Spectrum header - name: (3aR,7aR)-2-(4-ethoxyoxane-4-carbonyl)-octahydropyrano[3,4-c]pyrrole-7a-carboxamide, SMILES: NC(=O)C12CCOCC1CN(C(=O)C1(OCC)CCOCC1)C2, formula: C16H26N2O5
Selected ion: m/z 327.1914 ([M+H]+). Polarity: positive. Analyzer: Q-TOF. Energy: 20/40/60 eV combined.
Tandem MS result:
{"Mz": [71.0489,83.0489,101.0597,126.0915,129.0914,138.0915,164.1070,171.1133,183.1133,206.1181,207.1233,251.1393,281.1503,327.1929],
 "height": [11,11,28,12,28,8,14,19,43,12,8,100,95,20]}
